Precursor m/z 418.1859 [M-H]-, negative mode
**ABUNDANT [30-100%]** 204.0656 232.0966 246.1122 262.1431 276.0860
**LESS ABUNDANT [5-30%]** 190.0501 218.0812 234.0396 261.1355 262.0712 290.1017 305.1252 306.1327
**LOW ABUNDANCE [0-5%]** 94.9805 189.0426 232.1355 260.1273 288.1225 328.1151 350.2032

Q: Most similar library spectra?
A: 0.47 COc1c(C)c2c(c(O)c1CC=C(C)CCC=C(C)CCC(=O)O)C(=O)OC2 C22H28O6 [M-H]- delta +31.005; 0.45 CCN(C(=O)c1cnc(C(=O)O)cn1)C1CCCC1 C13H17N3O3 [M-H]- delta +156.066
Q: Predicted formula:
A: C22H29NO7
Q: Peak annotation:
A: 306.1327 C16H20NO5-, 305.1252 C16H19NO5-, 290.1017 C15H16NO5-, 276.0860 C14H14NO5-, 262.1431 C15H20NO3-, 246.1122 C14H16NO3-, 204.0656 C11H10NO3-, 190.0501 C10H8NO3-
Q: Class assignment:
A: Organic acids and derivatives > Carboxylic acids and derivatives > Amino acids, peptides, and analogues
Q: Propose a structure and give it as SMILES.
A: CCC(C)C(C(=O)O)N1Cc2c(OCC=C(C)C)c(C)c(OC)c(C(=O)O)c2C1=O
Q: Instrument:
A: Orbitrap ID-X
Q: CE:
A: NCE 30%
